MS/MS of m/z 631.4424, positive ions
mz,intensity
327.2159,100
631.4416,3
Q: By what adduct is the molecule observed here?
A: [2M+Na]+
Q: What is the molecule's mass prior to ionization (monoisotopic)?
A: 304.2263
Q: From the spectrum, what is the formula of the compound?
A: C17H28N4O
Q: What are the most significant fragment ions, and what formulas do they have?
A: 327.2159 C17H28N4NaO+
Q: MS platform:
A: Bruker timsTOF Pro 2
Q: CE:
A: 20 eV
Q: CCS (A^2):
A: 255.7
